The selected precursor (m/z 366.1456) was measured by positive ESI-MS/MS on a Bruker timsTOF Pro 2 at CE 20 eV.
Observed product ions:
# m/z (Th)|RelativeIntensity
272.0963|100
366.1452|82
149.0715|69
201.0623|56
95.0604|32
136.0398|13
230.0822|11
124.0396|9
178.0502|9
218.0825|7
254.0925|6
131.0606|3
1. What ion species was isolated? [M+H]+
2. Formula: C20H19N3O4
3. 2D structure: O=C(CCNC(=O)c1occc1COc1ccccc1)Nc1ccccn1
4. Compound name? 3-{[3-(phenoxymethyl)furan-2-yl]formamido}-N-(pyridin-2-yl)propanamide
